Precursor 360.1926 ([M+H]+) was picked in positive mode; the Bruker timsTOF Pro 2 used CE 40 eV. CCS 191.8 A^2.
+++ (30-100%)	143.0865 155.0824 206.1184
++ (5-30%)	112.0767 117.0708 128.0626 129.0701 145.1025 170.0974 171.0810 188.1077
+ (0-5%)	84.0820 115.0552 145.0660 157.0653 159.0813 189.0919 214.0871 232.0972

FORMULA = C19H25N3O4
RDBE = 9
GROUPS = carboxylic acid; lactam; urea; benzene ring; piperidine
SMILES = C(=O)(O)c1ccccc1C1CCN(C(=O)NCC2CCCNC2=O)CC1
